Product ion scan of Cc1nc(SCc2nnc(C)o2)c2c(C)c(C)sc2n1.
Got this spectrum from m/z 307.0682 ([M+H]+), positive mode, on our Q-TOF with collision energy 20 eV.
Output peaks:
strong (>30%): 307.069 [C13H15N4OS2+]
medium (5-30%): 192.072 210.029 [C9H10N2S2+] 223.036 [C10H11N2S2+] 274.089
weak (<5%): 177.049 [C9H9N2S+] 209.020 [C9H9N2S2+] 212.025 225.033 248.031 249.039 251.032 266.042
